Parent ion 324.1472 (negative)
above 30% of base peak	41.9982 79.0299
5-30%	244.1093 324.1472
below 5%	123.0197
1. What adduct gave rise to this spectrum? [M-H]-
2. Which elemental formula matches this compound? C17H19N5O2
3. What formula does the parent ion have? C17H18N5O2-
4. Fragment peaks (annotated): 244.1093 C13H14N3O2-; 79.0299 C4H3N2-; 41.9982 CNO-
5. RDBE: 11
6. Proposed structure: c1c(C(N)=O)ccc(N2CCCCC2)c1NC(=O)c1ccnnc1
7. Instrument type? Orbitrap ID-X
8. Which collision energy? NCE 45
